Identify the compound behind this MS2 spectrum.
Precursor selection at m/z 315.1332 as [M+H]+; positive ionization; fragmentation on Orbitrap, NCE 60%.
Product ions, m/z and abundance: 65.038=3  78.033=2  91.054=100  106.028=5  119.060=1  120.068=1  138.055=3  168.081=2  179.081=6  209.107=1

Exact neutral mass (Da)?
314.1267
Ion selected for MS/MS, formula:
C17H19N2O4+
Interpreted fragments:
179.081 C9H11N2O2+; 91.054 C7H7+
Which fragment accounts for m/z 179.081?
C9H11N2O2+
How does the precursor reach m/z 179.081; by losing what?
C8H8O2
List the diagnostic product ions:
91.054 = benzyl/tropylium
Formula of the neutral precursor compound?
C17H18N2O4
RDBE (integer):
10
Please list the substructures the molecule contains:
carboxylic acid, ester, methoxy, benzene ring, imidazole
SMILES:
COC(=O)C(=Cc1cnc(C)n1Cc1ccccc1)CC(=O)O
